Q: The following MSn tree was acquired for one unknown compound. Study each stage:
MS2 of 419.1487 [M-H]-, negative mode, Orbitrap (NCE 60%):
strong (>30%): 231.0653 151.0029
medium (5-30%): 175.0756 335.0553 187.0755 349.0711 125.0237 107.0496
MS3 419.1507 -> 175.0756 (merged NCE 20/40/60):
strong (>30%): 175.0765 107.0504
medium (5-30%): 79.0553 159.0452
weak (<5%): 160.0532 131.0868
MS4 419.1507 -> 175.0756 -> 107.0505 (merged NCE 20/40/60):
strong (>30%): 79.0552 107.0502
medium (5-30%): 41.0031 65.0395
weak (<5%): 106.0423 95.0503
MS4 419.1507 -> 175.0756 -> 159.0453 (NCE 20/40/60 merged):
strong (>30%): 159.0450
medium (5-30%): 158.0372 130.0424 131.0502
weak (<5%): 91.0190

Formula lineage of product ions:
C25H23O6- -(C14H12O4)-> C11H11O2- -(C4H4O)-> C7H7O-
C25H23O6- -(C14H12O4)-> C11H11O2- -(CH4)-> C10H7O2-
- Determine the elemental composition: C25H24O6
- Identify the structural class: Phenylpropanoids and polyketides > Flavonoids
- Natural-product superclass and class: Shikimates and Phenylpropanoids / Flavonoids / Flavones
- Candidate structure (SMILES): CC(C)=CCc1c(-c2ccc(O)c3c2OC(C)(C)C=C3)oc2cc(O)cc(O)c2c1=O
- Compound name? Kuwanon A
